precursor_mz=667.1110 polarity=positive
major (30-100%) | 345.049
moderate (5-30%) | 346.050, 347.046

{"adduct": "[2M+Na]+", "neutral_mass": "322.0599", "formula": "C12H13F3N2O3S", "instrument": "Bruker timsTOF Pro 2", "collision_energy": "20 eV", "ccs": "230.5"}
